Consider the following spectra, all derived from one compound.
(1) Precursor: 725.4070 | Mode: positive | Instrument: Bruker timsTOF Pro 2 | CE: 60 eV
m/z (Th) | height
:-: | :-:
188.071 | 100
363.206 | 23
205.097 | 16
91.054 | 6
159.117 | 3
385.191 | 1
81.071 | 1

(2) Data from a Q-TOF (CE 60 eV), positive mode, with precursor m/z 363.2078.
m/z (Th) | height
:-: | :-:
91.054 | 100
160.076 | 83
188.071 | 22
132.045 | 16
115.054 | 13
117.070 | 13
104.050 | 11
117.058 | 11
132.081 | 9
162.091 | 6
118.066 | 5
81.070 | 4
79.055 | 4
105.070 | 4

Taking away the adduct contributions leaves 362.1999 from 725.4070 as [2M+H]+; 362.2005 from 363.2078 as [M+H]+.
What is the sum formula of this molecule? C23H26N2O2. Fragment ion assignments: from the [M+H]+ precursor, 188.071 C11H10NO2+, 160.076 C10H10NO+, 132.045 C8H6NO+, 115.054 C9H7+, 91.054 C7H7+. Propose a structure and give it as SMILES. O=C(NCC1(c2ccccc2)CCCC1)c1cccc(N2CCCC2=O)c1. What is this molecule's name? 3-(2-oxopyrrolidin-1-yl)-N-[(1-phenylcyclopentyl)methyl]benzamide.
